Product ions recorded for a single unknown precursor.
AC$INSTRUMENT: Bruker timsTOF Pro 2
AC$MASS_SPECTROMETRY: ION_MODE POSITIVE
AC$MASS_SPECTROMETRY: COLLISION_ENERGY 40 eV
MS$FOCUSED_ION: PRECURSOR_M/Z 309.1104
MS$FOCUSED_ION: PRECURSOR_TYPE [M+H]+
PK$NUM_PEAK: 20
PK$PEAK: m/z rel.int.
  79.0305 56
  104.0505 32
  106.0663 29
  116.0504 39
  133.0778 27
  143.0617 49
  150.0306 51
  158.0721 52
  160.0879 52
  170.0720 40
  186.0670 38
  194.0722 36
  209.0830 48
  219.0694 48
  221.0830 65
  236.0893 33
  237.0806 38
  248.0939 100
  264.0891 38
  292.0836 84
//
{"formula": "C15H12N6O2", "smiles": "c1ccccc1-n1cc(NC(=O)c2nccnc2C(N)=O)cn1"}
